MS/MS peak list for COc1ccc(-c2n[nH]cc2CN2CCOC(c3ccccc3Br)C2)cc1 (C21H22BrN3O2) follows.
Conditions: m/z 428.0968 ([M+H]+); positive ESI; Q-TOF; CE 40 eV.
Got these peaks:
++ (5 to 30%): 160.076 [C10H10NO+], 170.061 [C11H8NO+], 172.064 [C10H8N2O+]
+++ (over 30%): 187.087 [C11H11N2O+]
